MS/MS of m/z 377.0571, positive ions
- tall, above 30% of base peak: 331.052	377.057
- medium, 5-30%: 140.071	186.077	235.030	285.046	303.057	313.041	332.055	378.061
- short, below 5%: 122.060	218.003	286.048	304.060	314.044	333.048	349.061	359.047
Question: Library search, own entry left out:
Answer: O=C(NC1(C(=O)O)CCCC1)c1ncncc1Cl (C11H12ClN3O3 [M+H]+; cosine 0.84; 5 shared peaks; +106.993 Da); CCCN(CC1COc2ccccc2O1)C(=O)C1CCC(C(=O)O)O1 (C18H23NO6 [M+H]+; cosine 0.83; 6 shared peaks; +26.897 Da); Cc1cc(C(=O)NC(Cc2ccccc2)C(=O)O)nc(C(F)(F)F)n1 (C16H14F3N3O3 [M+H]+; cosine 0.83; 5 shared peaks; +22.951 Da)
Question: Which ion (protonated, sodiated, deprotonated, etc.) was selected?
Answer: [M+H]+
Question: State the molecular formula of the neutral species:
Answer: C14H17ClN2O6S
Question: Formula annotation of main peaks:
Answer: 359.047 C14H16ClN2O5S+, 331.052 C13H16ClN2O4S+, 313.041 C13H14ClN2O3S+, 303.057 C12H16ClN2O3S+, 285.046 C12H14ClN2O2S+, 235.030 C8H12ClN2O2S+, 186.077 C8H12NO4+, 140.071 C7H10NO2+
Question: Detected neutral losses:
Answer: H2O (water) to 359.047; CH2O2 (formic acid (or H2O + CO)) to 331.052
Question: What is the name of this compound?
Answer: (2R,5S)-5-{[2-(3-chlorobenzenesulfonamido)ethyl]carbamoyl}oxolane-2-carboxylic acid
Question: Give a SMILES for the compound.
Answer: O=C(O)C1CCC(C(=O)NCCNS(=O)(=O)c2cccc(Cl)c2)O1
Question: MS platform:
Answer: Bruker timsTOF Pro 2
Question: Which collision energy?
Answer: 20 eV
Question: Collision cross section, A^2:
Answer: 185.2
